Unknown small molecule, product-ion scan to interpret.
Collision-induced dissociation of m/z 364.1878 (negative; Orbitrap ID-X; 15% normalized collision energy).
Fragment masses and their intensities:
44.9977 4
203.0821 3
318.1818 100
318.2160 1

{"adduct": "[M+HCOO]-", "neutral_mass": "319.1896", "precursor_ion": "C18H26N3O5-", "fragments": "318.1818 C17H24N3O3-", "formula": "C17H25N3O3", "smiles": "CCCNC(=O)c1cccc(NC(=O)N2CCOCC(C)C2)c1"}
